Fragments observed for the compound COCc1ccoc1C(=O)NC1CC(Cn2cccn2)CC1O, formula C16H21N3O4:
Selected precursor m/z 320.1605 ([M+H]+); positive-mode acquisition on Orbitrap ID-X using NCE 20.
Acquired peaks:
over 30%: 302.1501 288.1346 270.1240 165.1024 147.0917 114.0914 69.0447. 5 to 30%: 320.1606 220.0972 202.0864 192.0768 175.0503 156.0654 124.0394 96.0808 79.0542.
